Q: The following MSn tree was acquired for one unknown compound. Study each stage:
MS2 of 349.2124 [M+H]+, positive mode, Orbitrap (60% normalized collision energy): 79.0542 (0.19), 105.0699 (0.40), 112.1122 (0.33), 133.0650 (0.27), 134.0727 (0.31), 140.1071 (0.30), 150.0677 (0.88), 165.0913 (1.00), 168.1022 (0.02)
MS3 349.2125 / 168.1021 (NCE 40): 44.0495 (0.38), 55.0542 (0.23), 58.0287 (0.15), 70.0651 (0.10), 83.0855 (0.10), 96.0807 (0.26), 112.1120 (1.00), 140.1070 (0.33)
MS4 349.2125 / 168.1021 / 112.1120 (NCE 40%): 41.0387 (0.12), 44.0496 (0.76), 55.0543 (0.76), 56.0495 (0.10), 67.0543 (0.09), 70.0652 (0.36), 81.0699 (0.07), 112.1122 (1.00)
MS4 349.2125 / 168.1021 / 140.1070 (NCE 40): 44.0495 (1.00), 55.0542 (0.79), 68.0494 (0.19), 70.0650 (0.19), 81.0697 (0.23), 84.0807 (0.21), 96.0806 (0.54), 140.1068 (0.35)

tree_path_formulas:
C19H29N2O4+, minus C10H15NO2 gives C9H14NO2+, minus C2O2 gives C7H14N+
C19H29N2O4+, minus C10H15NO2 gives C9H14NO2+, minus CO gives C8H14NO+
1. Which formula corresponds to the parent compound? C19H28N2O4
2. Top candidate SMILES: c1(OC)cc(C(C)NC(=O)CN2CCCCCCC2=O)ccc1OC
